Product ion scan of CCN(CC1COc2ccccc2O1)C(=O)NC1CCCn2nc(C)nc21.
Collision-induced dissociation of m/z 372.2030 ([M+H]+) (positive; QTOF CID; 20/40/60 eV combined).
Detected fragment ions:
s (over 30%) | 136.0877 [C7H10N3+], 147.0448 [C9H7O2+], 179.0932 [C8H11N4O+], 372.2033 [C19H26N5O3+]
m (5 to 30%) | 194.1182 [C11H16NO2+], 220.0973 [C12H14NO3+]
w (up to 5%) | 121.0291 [C7H5O2+]
Collision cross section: 181.0
